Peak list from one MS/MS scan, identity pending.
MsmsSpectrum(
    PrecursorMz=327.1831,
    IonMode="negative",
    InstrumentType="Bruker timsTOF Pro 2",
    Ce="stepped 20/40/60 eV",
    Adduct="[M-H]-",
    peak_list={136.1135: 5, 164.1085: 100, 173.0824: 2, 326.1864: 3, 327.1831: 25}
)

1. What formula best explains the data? C18H24N4O2
2. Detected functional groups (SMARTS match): urea, furan, pyrazole
3. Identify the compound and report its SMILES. C1CCCCN(C(=O)Nc2cn(C)nc2C2CC2)C1c1ccco1
